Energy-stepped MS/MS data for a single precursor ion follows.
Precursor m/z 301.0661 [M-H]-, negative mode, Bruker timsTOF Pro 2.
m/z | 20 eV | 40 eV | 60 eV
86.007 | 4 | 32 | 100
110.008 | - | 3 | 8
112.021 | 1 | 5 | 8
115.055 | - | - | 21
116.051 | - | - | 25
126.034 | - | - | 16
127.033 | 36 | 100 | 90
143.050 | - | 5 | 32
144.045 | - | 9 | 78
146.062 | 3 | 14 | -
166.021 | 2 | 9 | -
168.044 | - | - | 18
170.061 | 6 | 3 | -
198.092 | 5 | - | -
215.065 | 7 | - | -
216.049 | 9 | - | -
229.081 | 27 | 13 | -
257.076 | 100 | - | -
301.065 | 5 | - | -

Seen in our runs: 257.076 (C14H13N2OS-) tops the low-energy scan, 86.007 (C3H4NS-) tops the high-energy scan.
Q: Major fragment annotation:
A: 257.076 C14H13N2OS-, 229.081 C13H13N2S-, 146.062 C9H8NO-, 144.045 C9H6NO-, 143.050 C10H7O-, 127.033 C5H7N2S-, 126.034 C9H4N-, 116.051 C8H6N-
Q: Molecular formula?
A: C15H14N2O3S
Q: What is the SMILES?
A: O=C(O)c1csc(CCNC(=O)C2Cc3ccccc32)n1
